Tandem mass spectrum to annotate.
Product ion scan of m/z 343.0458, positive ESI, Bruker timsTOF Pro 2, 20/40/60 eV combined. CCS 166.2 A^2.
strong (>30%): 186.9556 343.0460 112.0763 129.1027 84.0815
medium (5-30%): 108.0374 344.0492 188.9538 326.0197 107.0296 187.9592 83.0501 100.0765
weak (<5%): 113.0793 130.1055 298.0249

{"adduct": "[M+H]+", "formula": "C14H16BrFN2O2", "smiles": "CC1CN(C(=O)Cc2ccc(F)cc2Br)CC1C(N)=O"}
